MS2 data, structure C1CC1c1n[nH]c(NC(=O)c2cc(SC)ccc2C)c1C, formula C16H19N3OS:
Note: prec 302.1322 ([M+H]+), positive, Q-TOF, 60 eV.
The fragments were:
DOMINANT, above 30% of base peak: [122.019 137.043 121.011 91.055]
INTERMEDIATE, 5-30%: [104.063 97.011 103.055 77.040 78.047 89.040 93.071]
CCS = 171.9
